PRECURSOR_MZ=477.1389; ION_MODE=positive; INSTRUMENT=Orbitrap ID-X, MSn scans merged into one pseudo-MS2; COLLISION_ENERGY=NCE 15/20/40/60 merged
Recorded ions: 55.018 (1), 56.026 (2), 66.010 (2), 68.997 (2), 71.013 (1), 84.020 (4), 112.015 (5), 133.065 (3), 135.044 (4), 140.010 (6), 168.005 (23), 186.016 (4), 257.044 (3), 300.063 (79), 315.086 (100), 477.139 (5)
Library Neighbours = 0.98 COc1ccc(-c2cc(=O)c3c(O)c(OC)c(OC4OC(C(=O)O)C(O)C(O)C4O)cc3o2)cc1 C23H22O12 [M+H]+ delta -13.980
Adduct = [M+H]+
Neutral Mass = 476.1319
Formula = C23H24O11
Fragments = 315.086 C17H15O6+, 300.063 C16H12O6+, 112.015 C5H4O3+, 84.020 C4H4O2+
Class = Flavonoids
Np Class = Shikimates and Phenylpropanoids; Flavonoids
Smiles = c1cc(OC)ccc1-c1cc(=O)c2c(O)c(OC)c(OC3OC(CO)C(O)C(O)C3O)cc2o1
Name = linaroside
